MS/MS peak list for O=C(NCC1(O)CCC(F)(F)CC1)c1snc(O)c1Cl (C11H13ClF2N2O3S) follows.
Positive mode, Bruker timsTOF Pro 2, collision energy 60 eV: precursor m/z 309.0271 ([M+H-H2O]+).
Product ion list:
Medium (5-30%): 118.9366
Strong (above 30% of base peak): 90.9409	91.0549	95.0293 [C6H4F+]	109.0460 [C4H7F2O+]	111.0616	161.9420 [C4HClNO2S+]
Ion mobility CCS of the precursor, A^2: 162.9
